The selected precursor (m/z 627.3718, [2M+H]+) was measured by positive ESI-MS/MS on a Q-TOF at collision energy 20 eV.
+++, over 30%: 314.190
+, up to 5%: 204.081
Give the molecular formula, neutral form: C15H27N3O2S
List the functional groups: sulfonamide, imidazole
Write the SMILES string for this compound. CCn1cc(S(=O)(=O)N(C)C2CCC(C)(C)CC2)nc1C
Which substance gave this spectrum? N-(4,4-dimethylcyclohexyl)-1-ethyl-N,2-dimethyl-1H-imidazole-4-sulfonamide
